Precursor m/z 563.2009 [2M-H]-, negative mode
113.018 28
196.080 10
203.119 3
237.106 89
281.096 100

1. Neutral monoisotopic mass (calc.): 282.1038
2. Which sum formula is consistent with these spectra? C13H18N2O3S
3. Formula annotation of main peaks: 281.096 C13H17N2O3S-; 237.106 C12H17N2OS-; 113.018 C4H5N2S-
4. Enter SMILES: C1(C(=O)NCc2nc(C(=O)O)cs2)CCCC(C)C1
5. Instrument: Bruker timsTOF Pro 2
6. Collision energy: 20/40/60 eV combined
7. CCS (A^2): 233.5
